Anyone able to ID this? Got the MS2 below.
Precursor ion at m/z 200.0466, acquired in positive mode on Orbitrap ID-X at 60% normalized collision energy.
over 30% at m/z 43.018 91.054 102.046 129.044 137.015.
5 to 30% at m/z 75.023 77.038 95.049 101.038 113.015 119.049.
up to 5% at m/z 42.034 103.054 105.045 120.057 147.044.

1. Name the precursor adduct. [M+H]+
2. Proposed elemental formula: C9H10ClNO2
3. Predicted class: Carboxylic acids and derivatives
4. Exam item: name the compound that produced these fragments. 2-Amino-2-(2-chlorophenyl)propanoic acid
5. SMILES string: c1(C(C)(N)C(=O)O)ccccc1Cl
